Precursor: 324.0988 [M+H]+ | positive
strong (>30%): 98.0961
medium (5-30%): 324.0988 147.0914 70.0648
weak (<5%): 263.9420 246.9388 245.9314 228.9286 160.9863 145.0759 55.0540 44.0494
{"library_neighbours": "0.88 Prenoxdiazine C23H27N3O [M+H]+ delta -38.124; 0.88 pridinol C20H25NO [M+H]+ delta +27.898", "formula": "C12H16F3N3O2S", "fragments": "98.0961 C6H12N+, 70.0648 C4H8N+, 55.0540 C4H7+", "smiles": "CN1CCC(NS(=O)(=O)c2cccnc2C(F)(F)F)CC1", "instrument": "Orbitrap ID-X", "collision_energy": "NCE 30"}
